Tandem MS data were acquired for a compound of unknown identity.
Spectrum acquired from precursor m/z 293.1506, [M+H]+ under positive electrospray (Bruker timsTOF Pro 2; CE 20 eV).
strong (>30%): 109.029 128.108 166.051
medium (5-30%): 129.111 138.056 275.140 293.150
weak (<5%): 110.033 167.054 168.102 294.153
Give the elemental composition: C15H20N2O4
Which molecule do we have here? 2-methyl-N-(2-{7-oxa-2-azaspiro[3.5]nonan-2-yl}-2-oxoethyl)furan-3-carboxamide
Which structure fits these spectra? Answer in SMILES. Cc1occc1C(=O)NCC(=O)N1CC2(CCOCC2)C1
